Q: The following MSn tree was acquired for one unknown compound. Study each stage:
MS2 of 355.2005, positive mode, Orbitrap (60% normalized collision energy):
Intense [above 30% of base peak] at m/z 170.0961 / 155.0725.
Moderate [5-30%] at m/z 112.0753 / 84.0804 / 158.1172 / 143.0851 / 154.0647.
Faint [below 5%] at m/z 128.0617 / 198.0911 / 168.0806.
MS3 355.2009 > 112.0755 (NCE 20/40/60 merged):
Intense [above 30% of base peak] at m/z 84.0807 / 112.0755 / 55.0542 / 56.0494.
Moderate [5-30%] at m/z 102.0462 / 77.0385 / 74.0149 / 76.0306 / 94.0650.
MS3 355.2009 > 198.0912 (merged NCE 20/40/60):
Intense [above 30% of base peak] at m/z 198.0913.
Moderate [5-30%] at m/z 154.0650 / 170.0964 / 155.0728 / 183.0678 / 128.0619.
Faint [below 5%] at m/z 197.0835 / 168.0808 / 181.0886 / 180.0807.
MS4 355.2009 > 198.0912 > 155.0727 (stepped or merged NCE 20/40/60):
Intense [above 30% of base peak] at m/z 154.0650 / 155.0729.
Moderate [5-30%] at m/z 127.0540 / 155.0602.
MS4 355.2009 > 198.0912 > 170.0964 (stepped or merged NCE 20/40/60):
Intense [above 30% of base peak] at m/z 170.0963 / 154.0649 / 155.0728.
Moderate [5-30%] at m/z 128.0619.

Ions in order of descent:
C21H27N2O3+ -(C15H17NO2)-> C6H10NO+
C21H27N2O3+ -(C8H15NO2)-> C13H12NO+ -(C2H3O)-> C11H9N+
C21H27N2O3+ -(C8H15NO2)-> C13H12NO+ -(CO)-> C12H12N+
{"adduct": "[M+H]+", "formula": "C21H26N2O3", "name": "ETHYL 1-{2-[1-(4-METHYLPHENYL)-1H-PYRROL-2-YL]ACETYL}PIPERIDINE-4-CARBOXYLATE", "smiles": "CCOC(=O)C1CCN(C(=O)Cc2cccn2-c2ccc(C)cc2)CC1"}
